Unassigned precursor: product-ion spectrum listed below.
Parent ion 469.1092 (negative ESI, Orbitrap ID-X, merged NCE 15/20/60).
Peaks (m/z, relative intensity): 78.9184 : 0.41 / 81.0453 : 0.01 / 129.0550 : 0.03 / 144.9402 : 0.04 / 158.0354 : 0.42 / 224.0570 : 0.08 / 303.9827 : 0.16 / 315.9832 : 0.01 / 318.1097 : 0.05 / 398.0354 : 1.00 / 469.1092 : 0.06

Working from [M-H]-: M = 469.1092 + 1.0073 = 470.1165 Da.
The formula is C20H23BrN8O (-2.9 ppm, RDBE 13).
Main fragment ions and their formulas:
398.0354 C16H13BrN7O-, loss of pyrrolidine (C4H9N)
318.1097 C16H12N7O-, loss of C4H10BrN
303.9827 C11H7BrN5O-, loss of C9H15N3
78.9184 Br-, loss of C20H22N8O; bromide
Assigned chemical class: Benzenoids > Benzene and substituted derivatives > N-phenylureas
Formula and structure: C20H23BrN8O; O=C(Nc1cccc(Nc2ncc(Br)c(NCCc3cnc[nH]3)n2)c1)N1CCCC1
